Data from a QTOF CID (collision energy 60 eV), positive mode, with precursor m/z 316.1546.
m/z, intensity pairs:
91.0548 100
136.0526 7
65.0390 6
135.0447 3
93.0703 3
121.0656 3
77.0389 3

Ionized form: [M+H]+. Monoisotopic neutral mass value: 315.1471. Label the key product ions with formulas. 136.0526 C8H8O2+, 135.0447 C8H7O2+, 91.0548 C7H7+, 65.0390 C5H5+. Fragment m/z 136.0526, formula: C8H8O2+. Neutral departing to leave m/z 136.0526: C10H14NO2. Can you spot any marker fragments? 91.0548 = benzyl/tropylium, 77.0389 = phenyl. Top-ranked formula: C18H21NO4. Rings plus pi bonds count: 9. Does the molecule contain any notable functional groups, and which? amide, methoxy, benzene ring. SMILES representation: COc1ccccc1CNC(=O)COc1ccc(C)cc1OC. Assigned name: 2-(2-methoxy-4-methylphenoxy)-N-[(2-methoxyphenyl)methyl]acetamide.
